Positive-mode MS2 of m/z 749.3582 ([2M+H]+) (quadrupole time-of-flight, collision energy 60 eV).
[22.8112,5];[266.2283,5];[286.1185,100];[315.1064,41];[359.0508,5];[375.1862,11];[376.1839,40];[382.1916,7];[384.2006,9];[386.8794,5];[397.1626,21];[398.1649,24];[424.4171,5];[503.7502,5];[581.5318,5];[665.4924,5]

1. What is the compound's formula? C22H22N4O2
2. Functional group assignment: amide, tertiary amine, benzene ring, pyridine, piperazine
3. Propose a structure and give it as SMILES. O=C(CN1CCN(C(=O)c2ccc3ncccc3c2)CC1)Nc1ccccc1
